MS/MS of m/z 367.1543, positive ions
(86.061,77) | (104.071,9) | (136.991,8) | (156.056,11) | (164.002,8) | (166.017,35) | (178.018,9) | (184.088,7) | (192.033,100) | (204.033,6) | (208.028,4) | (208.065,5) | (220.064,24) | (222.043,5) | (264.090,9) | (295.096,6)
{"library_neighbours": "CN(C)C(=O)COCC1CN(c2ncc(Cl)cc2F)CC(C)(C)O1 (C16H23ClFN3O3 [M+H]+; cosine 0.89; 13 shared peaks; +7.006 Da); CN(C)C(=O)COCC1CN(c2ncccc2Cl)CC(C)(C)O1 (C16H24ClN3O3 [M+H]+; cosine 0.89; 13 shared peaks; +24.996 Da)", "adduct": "[M+H]+", "formula": "C17H23ClN4O3", "fragments": "264.090 C13H15ClN3O+; 220.064 C11H11ClN3+; 192.033 C9H7ClN3+; 178.018 C8H5ClN3+; 166.017 C7H5ClN3+; 156.056 C9H6N3+; 104.071 C4H10NO2+; 86.061 C4H8NO+", "smiles": "CN(C)C(=O)COCC1CN(c2ncc(C#N)cc2Cl)CC(C)(C)O1", "instrument": "Bruker timsTOF Pro 2", "collision_energy": "40 eV", "ccs": "184.6"}
